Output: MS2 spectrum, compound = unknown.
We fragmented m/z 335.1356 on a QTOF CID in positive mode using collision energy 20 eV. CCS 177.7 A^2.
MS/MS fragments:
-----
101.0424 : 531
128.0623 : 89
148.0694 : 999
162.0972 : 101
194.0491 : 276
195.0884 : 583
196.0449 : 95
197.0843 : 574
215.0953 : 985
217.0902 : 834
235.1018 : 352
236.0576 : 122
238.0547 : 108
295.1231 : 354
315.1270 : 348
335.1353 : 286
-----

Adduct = [M+H]+
Formula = C13H20F2N4O2S
Groups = urea; thioether; pyrazole
Smiles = Cn1cc(NC(=O)NCCOC2CCSCC2)c(C(F)F)n1
